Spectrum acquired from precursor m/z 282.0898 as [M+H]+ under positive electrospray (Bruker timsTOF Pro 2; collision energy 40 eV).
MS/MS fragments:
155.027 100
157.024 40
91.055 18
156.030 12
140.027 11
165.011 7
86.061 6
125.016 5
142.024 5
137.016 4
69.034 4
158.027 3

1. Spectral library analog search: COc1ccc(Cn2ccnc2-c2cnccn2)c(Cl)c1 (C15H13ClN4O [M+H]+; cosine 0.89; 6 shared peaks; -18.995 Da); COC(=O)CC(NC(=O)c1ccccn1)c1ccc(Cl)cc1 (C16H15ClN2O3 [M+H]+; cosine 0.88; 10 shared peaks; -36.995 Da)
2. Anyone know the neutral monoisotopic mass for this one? 281.0819
3. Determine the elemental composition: C14H16ClNO3
4. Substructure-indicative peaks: 125.016 = chlorobenzyl, 91.055 = benzyl/tropylium
5. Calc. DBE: 7
6. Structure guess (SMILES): COC(=O)CC(NC(=O)C1CC1)c1ccc(Cl)cc1
